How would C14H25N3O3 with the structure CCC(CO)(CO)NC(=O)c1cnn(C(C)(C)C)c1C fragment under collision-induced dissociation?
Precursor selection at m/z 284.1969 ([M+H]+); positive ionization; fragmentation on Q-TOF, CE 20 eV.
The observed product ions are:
mz = [165.103,228.135,109.040,284.197,102.092,210.125,266.187,120.102]
y = [1000,929,871,188,187,89,40,32]
CCS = 172.3
